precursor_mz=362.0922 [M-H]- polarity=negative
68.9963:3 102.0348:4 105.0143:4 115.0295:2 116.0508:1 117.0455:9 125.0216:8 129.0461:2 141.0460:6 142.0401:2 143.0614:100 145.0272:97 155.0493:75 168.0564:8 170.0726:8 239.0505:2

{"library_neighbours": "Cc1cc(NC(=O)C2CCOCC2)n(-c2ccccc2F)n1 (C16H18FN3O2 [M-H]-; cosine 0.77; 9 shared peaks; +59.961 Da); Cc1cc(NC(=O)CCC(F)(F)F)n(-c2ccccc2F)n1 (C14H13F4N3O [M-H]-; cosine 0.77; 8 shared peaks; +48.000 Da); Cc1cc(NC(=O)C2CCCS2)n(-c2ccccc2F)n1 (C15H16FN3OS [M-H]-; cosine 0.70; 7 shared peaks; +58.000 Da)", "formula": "C18H13F4N3O", "smiles": "Cc1cc(NC(=O)c2ccccc2C(F)(F)F)n(-c2ccccc2F)n1", "name": "N-[1-(2-fluorophenyl)-3-methyl-1H-pyrazol-5-yl]-2-(trifluoromethyl)benzamide", "instrument": "Bruker timsTOF Pro 2", "collision_energy": "60 eV", "ccs": "179.5"}
